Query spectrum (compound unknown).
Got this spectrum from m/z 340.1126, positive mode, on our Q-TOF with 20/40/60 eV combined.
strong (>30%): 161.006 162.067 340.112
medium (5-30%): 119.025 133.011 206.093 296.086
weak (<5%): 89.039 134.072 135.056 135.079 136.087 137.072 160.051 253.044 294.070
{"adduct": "[M+H]+", "neutral_mass": "339.1041", "formula": "C18H17N3O2S", "rdbe": "12", "groups": "amide, aniline nitrogen, benzene ring, pyridine, morpholine, thiophene", "smiles": "O=C(Nc1ccc(N2CCOCC2)nc1)c1cc2ccccc2s1"}
